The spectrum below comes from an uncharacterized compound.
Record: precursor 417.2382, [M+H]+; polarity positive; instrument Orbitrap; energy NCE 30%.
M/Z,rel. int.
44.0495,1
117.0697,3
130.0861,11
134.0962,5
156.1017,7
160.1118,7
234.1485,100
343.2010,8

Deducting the [M+H]+ adduct from the precursor gives 417.2382 - 1.0073 = 416.2309 Da.
Entry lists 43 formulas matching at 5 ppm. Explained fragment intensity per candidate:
C23H32N2O5 -0.5 ppm, 100%
C18H33ClN6O3 +1.6 ppm, 100%
C17H33N6O4P +2.0 ppm, 100%
C16H32N8O3S -2.1 ppm, 100%
Tie-break: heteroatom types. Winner C23H32N2O5 (-0.5 ppm, RDBE 9); runner-up C18H33ClN6O3 needs more element kinds.
Product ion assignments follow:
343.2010 C20H27N2O3+, loss of C3H6O2
234.1485 C14H20NO2+, loss of C9H13NO3
160.1118 C11H14N+, loss of C12H19NO5
156.1017 C8H14NO2+, loss of C15H19NO3
134.0962 C9H12N+, loss of C14H21NO5
130.0861 C6H12NO2+, loss of C17H21NO3
Fragment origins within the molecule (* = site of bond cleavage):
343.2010 *C(CCc1ccccc1)NC(C)C(=O)N1C(C(=O)O)CC2CCCC21
234.1485 *C(C)NC(CCc1ccccc1)C(=O)OCC
160.1118 *C(C)NC(*)CCc1ccccc1
156.1017 *N1C(C(=O)O)CC2CCCC21
Matched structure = Ramipril (Altace), C23H32N2O5, C1(C(=O)O)CC2CCCC2N1C(=O)C(C)NC(CCc1ccccc1)C(=O)OCC
